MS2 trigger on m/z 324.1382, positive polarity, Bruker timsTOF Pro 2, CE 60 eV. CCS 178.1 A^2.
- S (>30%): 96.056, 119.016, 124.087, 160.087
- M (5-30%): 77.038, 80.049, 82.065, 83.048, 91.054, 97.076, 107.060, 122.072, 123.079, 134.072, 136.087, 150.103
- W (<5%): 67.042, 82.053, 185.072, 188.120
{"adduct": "[M+H]+", "formula": "C15H21N3O3S", "smiles": "O=C(Nc1cc(C2CC2)nn1C1CCS(=O)(=O)C1)C1CCC1"}
